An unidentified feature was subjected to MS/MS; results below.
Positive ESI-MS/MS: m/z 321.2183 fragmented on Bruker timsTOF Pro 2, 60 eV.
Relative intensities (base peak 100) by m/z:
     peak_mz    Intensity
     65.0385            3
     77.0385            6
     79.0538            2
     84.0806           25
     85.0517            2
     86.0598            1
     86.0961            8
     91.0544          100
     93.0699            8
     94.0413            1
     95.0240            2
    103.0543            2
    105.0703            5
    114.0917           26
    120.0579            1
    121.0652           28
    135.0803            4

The [M+H]+ assignment implies a neutral mass of 321.2183 - 1.0073 = 320.2110 Da.
15 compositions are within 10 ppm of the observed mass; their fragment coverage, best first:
C18H28N2O3 +3.2 ppm, 94%
C23H28O -9.3 ppm, 70%
C16H25FN6 -4.5 ppm, 67%
C11H28N8OS +1.1 ppm, 29%
C18H28N2O3 accounts for m/z 114.0917 as C6H12NO+, something the runner-up C23H28O cannot do.
Formula C18H28N2O3 matches the most product ion signal (+3.2 ppm, 6 rings plus double bonds).
Interpreting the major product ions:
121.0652 C8H9O+, loss of C10H20N2O2
114.0917 C6H12NO+, loss of C12H17NO2
105.0703 C8H9+, loss of C10H20N2O3
93.0699 C7H9+, loss of C11H20N2O3
91.0544 C7H7+, loss of C11H22N2O3; benzyl/tropylium
86.0961 C5H12N+, loss of C13H17NO3
84.0806 C5H10N+, loss of C13H19NO3
77.0385 C6H5+, loss of C12H24N2O3; phenyl
Matched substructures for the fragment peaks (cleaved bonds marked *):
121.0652 *Cc1ccccc1OC
114.0917 *C1CN(CC)CCO1
93.0699 *Cc1ccccc1*
91.0544 *Cc1ccccc1*
Candidate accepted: CCN1CCOC(C(=O)NC(C)(C)Cc2ccccc2OC)C1, C18H28N2O3.
